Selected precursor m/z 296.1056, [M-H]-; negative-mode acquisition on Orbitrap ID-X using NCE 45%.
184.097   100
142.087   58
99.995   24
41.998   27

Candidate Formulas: C14H20NO4P (-0.4 ppm), C15H20ClNO3 (-1.0 ppm), C12H21ClFNO4 (-4.8 ppm); 15 CHNOPSFCl formulas within 5 ppm
Formula: C15H20ClNO3
Fragments: 184.097 C9H14NO3-; 142.087 C7H12NO2-
Smiles: O=C(O)CC1CCN(CC(O)c2cccc(Cl)c2)CC1
